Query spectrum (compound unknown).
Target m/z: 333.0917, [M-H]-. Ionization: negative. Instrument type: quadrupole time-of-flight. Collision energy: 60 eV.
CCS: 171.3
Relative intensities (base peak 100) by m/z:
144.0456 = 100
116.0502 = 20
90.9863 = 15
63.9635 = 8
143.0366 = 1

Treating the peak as [M-H]- leaves a neutral of 333.0917 + 1.0073 = 334.0990 Da.
Mass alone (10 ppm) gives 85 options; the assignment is C16H18N2O4S, error +0.7 ppm, RDBE 9.
Fragments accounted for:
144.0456 C9H6NO-, loss of C7H11NO3S
116.0502 C8H6N-, loss of C8H11NO4S
90.9863 C2H3O2S-, loss of C14H14N2O2
63.9635 O2S-, loss of C16H17N2O2
Bond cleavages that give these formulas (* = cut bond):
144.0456 *c1cccc2ccc(O)nc12
Compound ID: 4-(2-hydroxyquinoline-8-carbonyl)-5-methyl-1lambda6,4-thiazepane-1,1-dione; molecular formula C16H18N2O4S; SMILES CC1CCS(=O)(=O)CCN1C(=O)c1cccc2ccc(O)nc12
